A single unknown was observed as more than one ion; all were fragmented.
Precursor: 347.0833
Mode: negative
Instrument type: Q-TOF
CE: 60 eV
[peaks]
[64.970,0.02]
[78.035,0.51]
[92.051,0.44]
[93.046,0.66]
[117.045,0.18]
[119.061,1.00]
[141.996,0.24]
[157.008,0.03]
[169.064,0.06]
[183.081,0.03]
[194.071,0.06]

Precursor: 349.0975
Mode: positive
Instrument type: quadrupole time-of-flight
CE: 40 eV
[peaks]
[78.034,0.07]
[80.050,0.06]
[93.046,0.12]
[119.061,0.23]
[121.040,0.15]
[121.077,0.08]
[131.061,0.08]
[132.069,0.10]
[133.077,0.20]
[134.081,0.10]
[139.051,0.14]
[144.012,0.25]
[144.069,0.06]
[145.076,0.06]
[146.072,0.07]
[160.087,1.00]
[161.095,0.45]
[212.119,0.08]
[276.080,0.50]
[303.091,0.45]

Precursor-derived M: 348.0906 from 347.0833 as [M-H]-, 348.0902 from 349.0975 as [M+H]+.
Elemental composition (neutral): C15H16N4O4S
Assign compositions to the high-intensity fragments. from the [M+H]+ precursor, 303.091 C14H15N4O2S+; 160.087 C9H10N3+; 144.012 C5H6NO2S+; 133.077 C8H9N2+; 119.061 C7H7N2+
Suggested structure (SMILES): O=C(O)c1cccc(N2CCN(S(=O)(=O)c3cccnc3)CC2)n1
